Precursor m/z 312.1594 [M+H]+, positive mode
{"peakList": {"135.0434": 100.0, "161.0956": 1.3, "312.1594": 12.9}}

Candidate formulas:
C19H21NO3 (-0.1 ppm), C17H23F2NS (+0.6 ppm), C12H21N7OS (-2.3 ppm); 16 CHNOPSFCl formulas within 5 ppm
Elemental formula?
C19H21NO3
What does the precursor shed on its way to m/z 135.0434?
C11H15NO
Fingerprint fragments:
135.0434 = methylenedioxybenzyl or methoxybenzoyl
Which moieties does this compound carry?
amide, methoxy, benzene ring, pyrrolidine
Proposed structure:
c1cc(C2CCN(C(=O)c3ccccc3OC)C2)ccc1OC
Instrument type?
Orbitrap ID-X
Collision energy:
NCE 30%
